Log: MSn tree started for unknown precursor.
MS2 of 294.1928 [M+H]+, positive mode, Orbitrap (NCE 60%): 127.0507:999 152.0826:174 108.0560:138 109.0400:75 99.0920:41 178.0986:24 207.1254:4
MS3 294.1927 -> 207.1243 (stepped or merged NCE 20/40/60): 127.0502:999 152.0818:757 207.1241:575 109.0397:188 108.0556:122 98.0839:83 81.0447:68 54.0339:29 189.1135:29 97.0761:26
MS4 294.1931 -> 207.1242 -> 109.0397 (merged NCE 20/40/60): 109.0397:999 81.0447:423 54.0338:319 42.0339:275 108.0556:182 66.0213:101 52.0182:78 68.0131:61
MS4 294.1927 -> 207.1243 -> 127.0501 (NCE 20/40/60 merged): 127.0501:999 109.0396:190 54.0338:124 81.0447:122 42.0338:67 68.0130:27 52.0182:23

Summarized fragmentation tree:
C14H24N5O2+ -(C4H9NO)-> C10H15N4O+ -(C5H10N2)-> C5H5N2O+
FORMULA	C14H23N5O2
SMILES	CC(C)NC(=O)CN1CCN(C(=O)c2cn(C)cn2)CC1
